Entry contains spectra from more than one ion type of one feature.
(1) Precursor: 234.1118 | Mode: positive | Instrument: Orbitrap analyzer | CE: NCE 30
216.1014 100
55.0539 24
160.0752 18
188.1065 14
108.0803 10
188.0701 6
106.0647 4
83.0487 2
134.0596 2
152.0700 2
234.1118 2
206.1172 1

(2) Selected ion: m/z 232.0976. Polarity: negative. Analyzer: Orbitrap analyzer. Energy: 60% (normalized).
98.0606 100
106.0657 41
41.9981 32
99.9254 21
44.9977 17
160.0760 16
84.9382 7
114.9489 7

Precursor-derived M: 233.1045 from 234.1118 as [M+H]+; 233.1049 from 232.0976 as [M-H]-.
FORMULA: C13H15NO3
FRAGMENTS: from the [M-H]- precursor, 106.0657 C7H8N-; 98.0606 C5H8NO-; 44.9977 CHO2-; 41.9981 CNO-
SMILES: Cc1ccc(NC(=O)C2CCC2)cc1C(=O)O
